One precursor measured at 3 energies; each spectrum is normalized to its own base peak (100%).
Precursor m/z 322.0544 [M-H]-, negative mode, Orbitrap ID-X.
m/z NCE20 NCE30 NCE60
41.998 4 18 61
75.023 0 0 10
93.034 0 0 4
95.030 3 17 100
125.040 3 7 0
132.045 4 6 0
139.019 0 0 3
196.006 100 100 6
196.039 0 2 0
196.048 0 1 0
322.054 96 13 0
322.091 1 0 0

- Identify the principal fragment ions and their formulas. 41.998 CNO-
- Neutral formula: C15H14FNO4S
- Structure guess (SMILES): c1cc(S(=O)(=O)NC(=O)OCc2ccccc2F)ccc1C
- Name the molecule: 2-fluorobenzyl (4-methylphenyl)sulfonylcarbamate
